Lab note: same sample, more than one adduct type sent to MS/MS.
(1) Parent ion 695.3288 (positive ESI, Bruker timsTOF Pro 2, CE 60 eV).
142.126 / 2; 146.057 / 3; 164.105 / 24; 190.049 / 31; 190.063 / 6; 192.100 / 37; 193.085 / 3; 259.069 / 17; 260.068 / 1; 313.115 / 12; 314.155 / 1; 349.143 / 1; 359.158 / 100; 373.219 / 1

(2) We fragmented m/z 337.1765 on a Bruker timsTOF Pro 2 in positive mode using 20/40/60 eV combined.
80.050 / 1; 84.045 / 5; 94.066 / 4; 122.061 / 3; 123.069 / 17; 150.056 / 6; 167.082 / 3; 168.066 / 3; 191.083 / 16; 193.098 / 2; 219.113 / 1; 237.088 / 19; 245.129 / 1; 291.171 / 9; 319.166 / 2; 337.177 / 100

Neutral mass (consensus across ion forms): 336.1698 from 695.3288 as [2M+Na]+, 336.1692 from 337.1765 as [M+H]+
1. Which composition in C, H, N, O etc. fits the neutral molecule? C17H24N2O5
2. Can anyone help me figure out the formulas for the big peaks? from the [M+H]+ precursor, 291.171 C16H23N2O3+; 237.088 C11H13N2O4+; 191.083 C10H11N2O2+; 150.056 C8H8NO2+; 123.069 C7H9NO+
3. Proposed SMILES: C1(C)(C)C(OCC)CC1(NC(=O)c1oc(C2CC2)nc1C)C(=O)O
